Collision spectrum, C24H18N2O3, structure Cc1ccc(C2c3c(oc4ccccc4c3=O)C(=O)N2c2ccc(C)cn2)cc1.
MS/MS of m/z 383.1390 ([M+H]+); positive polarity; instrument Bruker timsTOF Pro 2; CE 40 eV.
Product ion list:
92.0506 : 10.1% [C6H6N+];
135.0562 : 4.4% [C7H7N2O+];
171.0561 : 15.6%;
209.1083 : 2.5% [C14H13N2+];
234.0684 : 2.2% [C16H10O2+];
235.1240 : 6.4%;
247.0773 : 3.7% [C17H11O2+];
249.0919 : 3.1% [C17H13O2+];
263.0821 : 100.0% [C16H11N2O2+];
291.0774 : 35.3% [C17H11N2O3+];
355.1454 : 10.6% [C23H19N2O2+];
383.1406 : 4.5% [C24H19N2O3+]
